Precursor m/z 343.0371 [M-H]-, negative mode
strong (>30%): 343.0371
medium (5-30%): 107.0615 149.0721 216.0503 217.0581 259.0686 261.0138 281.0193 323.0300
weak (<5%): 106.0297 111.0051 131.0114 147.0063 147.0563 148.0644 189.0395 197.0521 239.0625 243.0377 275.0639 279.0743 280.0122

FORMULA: C14H11F3N2O3S
SMILES: CC(=O)Nc1cccc(NS(=O)(=O)c2ccc(F)c(F)c2F)c1
INSTRUMENT: Bruker timsTOF Pro 2
COLLISION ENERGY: 20/40/60 eV combined
CCS: 169.6
